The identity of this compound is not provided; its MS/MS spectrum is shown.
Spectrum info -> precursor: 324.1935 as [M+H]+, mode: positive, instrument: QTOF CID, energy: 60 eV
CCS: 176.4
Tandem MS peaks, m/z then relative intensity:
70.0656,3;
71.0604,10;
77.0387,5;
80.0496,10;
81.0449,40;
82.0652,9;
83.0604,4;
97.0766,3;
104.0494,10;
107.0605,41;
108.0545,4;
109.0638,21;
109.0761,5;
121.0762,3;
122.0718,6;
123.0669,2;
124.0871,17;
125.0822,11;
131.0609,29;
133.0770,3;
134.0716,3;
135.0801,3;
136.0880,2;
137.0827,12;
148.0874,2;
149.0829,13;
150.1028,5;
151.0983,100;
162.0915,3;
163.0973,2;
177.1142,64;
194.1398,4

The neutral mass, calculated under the [M+H]+ assumption, is 324.1935 - 1.0073 = 323.1862 Da.
Note: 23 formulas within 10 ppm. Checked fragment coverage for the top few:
C17H21N7 +1.2 ppm, 99%
C16H26ClN5 -4.5 ppm, 99%
C14H25N7S -9.3 ppm, 99%
Rather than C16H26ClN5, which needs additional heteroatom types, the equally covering C17H21N7 is selected (+1.2 ppm, RDBE 11).
Diagnostic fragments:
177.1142 C9H13N4+, loss of C8H9N3
151.0983 C7H11N4+, loss of C10H11N3
131.0609 C8H7N2+, loss of C9H15N5
109.0638 C5H7N3+, loss of C12H15N4
81.0449 C4H5N2+, loss of C13H17N5
Pieces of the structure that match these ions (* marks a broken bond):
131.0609 *Cc1nc2ccccc2[nH]1
109.0638 *c1cc(NC)ncn1
Answer: C17H21N7, CNc1cc(N2CCN(Cc3nc4ccccc4[nH]3)CC2)ncn1
